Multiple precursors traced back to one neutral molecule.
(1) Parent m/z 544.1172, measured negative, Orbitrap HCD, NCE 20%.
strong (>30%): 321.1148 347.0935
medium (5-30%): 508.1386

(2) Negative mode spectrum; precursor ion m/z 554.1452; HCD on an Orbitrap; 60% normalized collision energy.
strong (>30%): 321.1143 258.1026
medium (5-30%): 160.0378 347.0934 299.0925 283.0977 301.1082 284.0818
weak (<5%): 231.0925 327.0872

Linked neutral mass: 509.1478 from 544.1172 as [M+Cl]-; 509.1470 from 554.1452 as [M+HCOO]-
Formula: C26H19F4N5O2
Fragments: from the [M+HCOO]- precursor, 231.0925 C16H11N2-; 160.0378 C7H5F3N-
Smiles: c1cc(-c2ccc(-c3ncc(C)[nH]3)c3c2CNC3=O)c(F)cc1NC(=O)Nc1cccc(C(F)(F)F)c1
